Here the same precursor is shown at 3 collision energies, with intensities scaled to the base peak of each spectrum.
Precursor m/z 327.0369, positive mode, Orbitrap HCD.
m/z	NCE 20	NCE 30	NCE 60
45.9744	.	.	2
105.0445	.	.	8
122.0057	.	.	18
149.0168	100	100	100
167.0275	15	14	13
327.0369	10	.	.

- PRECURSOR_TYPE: [M+H]+
- Assigned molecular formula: C15H10N4OS2
- Predicted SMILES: s1nc2cccc(CSc3nc(=O)c4ccccc4[nH]3)c2n1
